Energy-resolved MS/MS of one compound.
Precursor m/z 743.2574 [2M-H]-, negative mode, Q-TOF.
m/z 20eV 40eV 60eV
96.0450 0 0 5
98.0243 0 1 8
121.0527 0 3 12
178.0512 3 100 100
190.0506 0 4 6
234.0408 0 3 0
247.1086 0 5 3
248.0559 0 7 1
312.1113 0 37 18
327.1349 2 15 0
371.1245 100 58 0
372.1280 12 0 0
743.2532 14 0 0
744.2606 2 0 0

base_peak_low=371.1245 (C19H19N2O6-); base_peak_high=178.0512 (C9H8NO3-)
formula	C19H20N2O6
name	5-({[1-(2-methoxy-5-methylphenyl)-5-oxopyrrolidin-3-yl]formamido}methyl)furan-2-carboxylic acid
smiles	COc1ccc(C)cc1N1CC(C(=O)NCc2ccc(C(=O)O)o2)CC1=O
